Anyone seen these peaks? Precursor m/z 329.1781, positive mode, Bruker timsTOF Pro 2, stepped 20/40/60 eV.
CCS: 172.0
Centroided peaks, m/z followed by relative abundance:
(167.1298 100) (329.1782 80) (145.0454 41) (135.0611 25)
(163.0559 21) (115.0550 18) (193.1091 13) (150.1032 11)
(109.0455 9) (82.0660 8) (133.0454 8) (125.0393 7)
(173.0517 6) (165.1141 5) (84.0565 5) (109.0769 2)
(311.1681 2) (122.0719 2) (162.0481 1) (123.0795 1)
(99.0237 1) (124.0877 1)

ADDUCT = [M+H]+
PRECURSOR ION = C18H22FN4O+
FORMULA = C18H21FN4O
NAME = 1-[2-(2-fluorophenyl)cyclopropanecarbonyl]-4-(4-methyl-4H-1,2,4-triazol-3-yl)piperidine
SMILES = Cn1cnnc1C1CCN(C(=O)C2CC2c2ccccc2F)CC1
